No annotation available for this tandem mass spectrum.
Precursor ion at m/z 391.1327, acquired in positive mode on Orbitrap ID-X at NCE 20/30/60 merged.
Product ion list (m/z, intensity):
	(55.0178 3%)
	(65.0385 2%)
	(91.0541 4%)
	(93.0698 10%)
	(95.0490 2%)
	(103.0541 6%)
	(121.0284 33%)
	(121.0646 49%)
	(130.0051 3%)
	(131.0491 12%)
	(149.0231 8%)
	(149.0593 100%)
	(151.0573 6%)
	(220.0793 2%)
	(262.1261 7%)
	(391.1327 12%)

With [M+H]+ as the ion type, we get M = 391.1327 - 1.0073 = 390.1254.
Formula: C19H22N2O5S, +1.2 ppm, RDBE 10 (one of 72 candidates at 5 ppm).
Fragment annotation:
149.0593 C9H9O2+, loss of C10H14N2O3S
131.0491 C9H7O+, loss of C10H16N2O4S
121.0646 C8H9O+, loss of C11H14N2O4S
121.0284 C7H5O2+, loss of C12H18N2O3S
103.0541 C8H7+, loss of C11H16N2O5S
93.0698 C7H9+, loss of C12H14N2O5S
91.0541 C7H7+, loss of C12H16N2O5S
Conclusion: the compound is CCOc1ccccc1C(=O)Nc1cc(N2CCCS2(=O)=O)ccc1OC, formula C19H22N2O5S.
